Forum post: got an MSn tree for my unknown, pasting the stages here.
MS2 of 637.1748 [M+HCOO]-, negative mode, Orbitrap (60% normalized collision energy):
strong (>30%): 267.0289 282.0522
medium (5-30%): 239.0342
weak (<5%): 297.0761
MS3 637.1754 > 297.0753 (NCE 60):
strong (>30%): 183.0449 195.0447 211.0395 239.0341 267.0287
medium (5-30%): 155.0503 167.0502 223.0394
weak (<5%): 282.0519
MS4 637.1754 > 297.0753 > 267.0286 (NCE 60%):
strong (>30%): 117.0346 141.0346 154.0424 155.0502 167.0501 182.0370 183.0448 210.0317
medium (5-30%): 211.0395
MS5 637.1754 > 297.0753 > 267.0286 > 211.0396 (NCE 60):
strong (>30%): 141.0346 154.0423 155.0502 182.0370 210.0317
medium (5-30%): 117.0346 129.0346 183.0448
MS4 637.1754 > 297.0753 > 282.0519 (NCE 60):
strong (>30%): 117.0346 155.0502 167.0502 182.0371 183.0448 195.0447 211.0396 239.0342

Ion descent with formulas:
C29H33O16- -(C12H20O11)-> C17H13O5- -(C2H6)-> C15H7O5- -(C2O2)-> C13H7O3-
C29H33O16- -(C12H20O11)-> C17H13O5- -(CH3)-> C16H10O5-
Formula: C28H32O14
Smiles: COc1ccc(-c2coc3c(OC)c(OC4OC(COC5OCC(O)(CO)C5O)C(O)C(O)C4O)ccc3c2=O)cc1
Reported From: Glycosmis pentaphylla
